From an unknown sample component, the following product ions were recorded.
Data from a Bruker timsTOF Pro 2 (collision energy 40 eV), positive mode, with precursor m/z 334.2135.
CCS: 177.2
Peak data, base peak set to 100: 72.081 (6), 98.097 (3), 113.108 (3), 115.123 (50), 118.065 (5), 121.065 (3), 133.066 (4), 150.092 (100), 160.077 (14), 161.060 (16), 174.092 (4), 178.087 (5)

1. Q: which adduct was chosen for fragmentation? [M+H]+
2. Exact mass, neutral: 333.2052
3. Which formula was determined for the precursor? C18H28N3O3+
4. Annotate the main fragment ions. 178.087 C10H12NO2+; 161.060 C10H9O2+; 160.077 C10H10NO+; 150.092 C9H12NO+; 133.066 C9H9O+; 118.065 C8H8N+; 115.123 C6H15N2+; 72.081 C4H10N+
5. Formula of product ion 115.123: C6H15N2+
6. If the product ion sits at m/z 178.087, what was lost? C8H16N2O
7. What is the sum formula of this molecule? C18H27N3O3
8. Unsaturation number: 7
9. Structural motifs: amide; methoxy; tertiary amine; benzene ring; piperazine
10. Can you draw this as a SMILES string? COc1cccc(CC(NC(C)=O)C(=O)N2CCN(C)CC2C)c1
